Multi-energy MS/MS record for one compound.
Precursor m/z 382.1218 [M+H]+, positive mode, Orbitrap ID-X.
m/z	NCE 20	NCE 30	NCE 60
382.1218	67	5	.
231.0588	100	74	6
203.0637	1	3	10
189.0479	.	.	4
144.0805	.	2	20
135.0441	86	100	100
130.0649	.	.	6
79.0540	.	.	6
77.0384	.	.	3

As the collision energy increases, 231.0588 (C12H11N2OS+) gives way to 135.0441 (C8H7O2+) as the dominant ion.
Formula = C20H19N3O3S
Smiles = Cc1ccccc1-n1ccnc1SCC(=O)NCc1ccc2c(c1)OCO2
